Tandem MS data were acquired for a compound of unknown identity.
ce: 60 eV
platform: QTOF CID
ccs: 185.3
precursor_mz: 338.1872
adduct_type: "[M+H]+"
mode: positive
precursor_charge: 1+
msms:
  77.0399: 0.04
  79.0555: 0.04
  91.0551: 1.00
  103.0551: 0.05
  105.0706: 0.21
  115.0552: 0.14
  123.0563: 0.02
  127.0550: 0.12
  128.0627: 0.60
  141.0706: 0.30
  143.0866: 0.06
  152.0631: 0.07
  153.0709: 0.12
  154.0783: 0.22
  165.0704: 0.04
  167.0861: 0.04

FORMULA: C20H23N3O2
SMILES: CCc1onc(C)c1NC(=O)N1C2C=C(c3ccccc3)CC1CC2
NAME: N-(5-ethyl-3-methyl-1,2-oxazol-4-yl)-3-phenyl-8-azabicyclo[3.2.1]oct-2-ene-8-carboxamide
